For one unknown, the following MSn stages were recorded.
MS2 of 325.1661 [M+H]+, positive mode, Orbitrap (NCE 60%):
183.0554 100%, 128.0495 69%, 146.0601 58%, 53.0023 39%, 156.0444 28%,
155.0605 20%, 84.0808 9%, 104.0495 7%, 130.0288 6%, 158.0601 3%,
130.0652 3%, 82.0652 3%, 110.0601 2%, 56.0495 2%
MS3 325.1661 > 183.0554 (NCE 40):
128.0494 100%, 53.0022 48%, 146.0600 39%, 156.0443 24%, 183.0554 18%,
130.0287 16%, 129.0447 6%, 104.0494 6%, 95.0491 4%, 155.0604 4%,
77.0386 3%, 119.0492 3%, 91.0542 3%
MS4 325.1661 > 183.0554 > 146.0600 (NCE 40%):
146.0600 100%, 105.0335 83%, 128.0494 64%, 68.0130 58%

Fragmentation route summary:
C18H21N4O2+ -(C7H14N2O)-> C11H7N2O+
Question: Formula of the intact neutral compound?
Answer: C18H20N4O2
Question: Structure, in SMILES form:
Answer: CNC(=O)C1CCCN(C(=O)c2cncnc2-c2ccccc2)C1
